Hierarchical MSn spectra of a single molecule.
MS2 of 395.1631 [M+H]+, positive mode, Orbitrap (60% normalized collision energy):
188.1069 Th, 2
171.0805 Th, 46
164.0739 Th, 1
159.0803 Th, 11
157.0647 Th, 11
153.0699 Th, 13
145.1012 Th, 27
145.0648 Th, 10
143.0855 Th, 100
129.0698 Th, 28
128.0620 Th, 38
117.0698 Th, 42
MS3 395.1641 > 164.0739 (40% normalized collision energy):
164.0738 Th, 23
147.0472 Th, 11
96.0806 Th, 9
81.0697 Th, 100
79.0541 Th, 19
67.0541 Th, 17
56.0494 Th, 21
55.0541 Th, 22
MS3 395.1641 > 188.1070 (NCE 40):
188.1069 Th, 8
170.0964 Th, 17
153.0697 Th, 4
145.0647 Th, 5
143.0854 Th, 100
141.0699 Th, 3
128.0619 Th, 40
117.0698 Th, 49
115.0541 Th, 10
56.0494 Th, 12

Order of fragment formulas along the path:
C19H27N2O5S+ -(C13H13NO3)-> C6H14NO2S+
C19H27N2O5S+ -(C7H13NO4S)-> C12H14NO+
{"formula": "C19H26N2O5S", "smiles": "O=C(O)c1ccccc1C1CCN(C(=O)NCC2CCCCS2(=O)=O)CC1"}
